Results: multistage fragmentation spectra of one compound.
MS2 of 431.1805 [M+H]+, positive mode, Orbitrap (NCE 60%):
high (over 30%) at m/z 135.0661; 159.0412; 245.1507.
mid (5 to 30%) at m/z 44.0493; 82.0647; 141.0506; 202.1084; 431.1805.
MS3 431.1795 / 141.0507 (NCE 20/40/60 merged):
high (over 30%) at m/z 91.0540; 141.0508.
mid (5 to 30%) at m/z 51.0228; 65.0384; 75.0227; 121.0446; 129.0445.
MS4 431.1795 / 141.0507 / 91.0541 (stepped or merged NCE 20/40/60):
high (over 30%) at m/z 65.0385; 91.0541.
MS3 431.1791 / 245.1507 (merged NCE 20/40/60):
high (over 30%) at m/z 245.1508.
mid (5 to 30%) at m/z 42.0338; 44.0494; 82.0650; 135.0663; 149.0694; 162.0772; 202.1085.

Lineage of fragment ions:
C21H22F3N6O+, minus C13H15FN6O gives C8H7F2+, minus CF2 gives C7H7+
C21H22F3N6O+, minus C9H5F3O gives C12H17N6+
From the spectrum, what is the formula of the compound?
C21H21F3N6O
Which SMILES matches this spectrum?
Cc1nnc2ccc(N3CC4CN(C(=O)Cc5cccc(C(F)(F)F)c5)CC4C3)nn12
